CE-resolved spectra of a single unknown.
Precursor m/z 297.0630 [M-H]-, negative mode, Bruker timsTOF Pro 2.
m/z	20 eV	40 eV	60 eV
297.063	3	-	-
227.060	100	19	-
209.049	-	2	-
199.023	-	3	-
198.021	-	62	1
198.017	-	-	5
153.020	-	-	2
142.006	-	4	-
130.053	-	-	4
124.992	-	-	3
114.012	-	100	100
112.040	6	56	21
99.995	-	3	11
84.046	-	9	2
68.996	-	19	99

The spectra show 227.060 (C10H12ClN2O2-) as the strongest signal at low energy, with 114.012 (C5H5ClN-) taking its place at high energy.
Deduce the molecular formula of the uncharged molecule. C11H14ClF3N2O2. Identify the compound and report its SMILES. CCC(NC(=O)c1cc(Cl)cn1C)C(O)C(F)(F)F.
